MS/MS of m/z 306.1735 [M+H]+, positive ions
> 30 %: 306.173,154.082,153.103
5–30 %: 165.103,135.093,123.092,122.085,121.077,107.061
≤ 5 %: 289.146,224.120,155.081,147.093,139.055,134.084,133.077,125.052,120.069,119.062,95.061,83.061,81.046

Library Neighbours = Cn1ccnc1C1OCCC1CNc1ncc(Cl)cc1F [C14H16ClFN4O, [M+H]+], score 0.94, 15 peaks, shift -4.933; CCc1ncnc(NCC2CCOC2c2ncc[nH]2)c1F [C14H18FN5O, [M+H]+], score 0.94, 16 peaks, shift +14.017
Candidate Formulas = C14H27NO4S (+0.5 ppm), C15H20FN5O (+3.4 ppm), C16H29Cl2N (-4.9 ppm), C15H28FNS2 (+4.9 ppm), C14H28ClN3S (-9.9 ppm); 17 CHNOPSFCl formulas within 10 ppm
Formula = C15H20FN5O
Fragments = 165.103 C9H13N2O+; 153.103 C8H13N2O+; 125.052 C6H6FN2+
Groups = imidazole, pyrimidine, aryl fluoride
Smiles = CCc1ncnc(NCC2CCOC2c2nccn2C)c1F
Instrument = Bruker timsTOF Pro 2
Collision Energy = 20/40/60 eV combined
Ccs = 169.4
